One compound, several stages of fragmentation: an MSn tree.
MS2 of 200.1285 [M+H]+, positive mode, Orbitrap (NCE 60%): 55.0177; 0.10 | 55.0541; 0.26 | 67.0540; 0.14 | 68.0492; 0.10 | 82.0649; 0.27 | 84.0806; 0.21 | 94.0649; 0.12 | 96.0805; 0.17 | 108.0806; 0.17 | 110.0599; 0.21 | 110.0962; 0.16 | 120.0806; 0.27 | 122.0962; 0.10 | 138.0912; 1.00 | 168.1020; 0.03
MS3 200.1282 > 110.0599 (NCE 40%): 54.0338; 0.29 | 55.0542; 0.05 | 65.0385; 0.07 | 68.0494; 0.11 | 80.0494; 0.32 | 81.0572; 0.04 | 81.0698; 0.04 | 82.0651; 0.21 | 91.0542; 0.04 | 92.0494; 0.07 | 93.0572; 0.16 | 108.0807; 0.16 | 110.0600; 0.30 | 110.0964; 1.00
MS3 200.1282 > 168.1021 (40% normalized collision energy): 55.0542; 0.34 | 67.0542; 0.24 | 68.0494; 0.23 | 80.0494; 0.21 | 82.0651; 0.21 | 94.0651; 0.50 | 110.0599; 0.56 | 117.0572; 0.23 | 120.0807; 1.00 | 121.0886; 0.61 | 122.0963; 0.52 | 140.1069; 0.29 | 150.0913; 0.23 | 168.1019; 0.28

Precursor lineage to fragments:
C10H18NO3+ -(C4H10O2)-> C6H8NO+
C10H18NO3+ -(CH4O)-> C9H14NO2+
1. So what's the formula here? C10H17NO3
2. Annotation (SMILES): COCC1(CO)C(=O)C2CCN1CC2
